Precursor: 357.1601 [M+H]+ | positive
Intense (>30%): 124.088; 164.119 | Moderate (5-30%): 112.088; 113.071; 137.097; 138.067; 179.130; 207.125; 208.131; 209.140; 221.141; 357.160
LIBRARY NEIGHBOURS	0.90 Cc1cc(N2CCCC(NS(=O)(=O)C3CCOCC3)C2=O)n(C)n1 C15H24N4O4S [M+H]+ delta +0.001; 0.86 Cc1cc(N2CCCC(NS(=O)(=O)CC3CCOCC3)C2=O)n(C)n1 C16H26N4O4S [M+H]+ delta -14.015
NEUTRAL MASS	356.1518
FORMULA	C15H24N4O4S
FRAGMENTS	164.119 C9H14N3+, 124.088 C6H10N3+, 113.071 C5H9N2O+
RDBE	6
SMILES	C1(=O)C(NS(=O)(=O)CC2CCOC2)CCCN1c1cc(C)nn1C
NAME	N-[1-(1,3-dimethyl-1H-pyrazol-5-yl)-2-oxopiperidin-3-yl]-1-(oxolan-3-yl)methanesulfonamide
INSTRUMENT	Bruker timsTOF Pro 2
COLLISION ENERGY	40 eV
CCS	182.3
